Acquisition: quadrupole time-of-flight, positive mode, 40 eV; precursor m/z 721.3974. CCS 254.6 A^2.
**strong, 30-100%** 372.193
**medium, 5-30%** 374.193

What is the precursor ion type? [2M+Na]+
Molecular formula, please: C15H31N3O4S
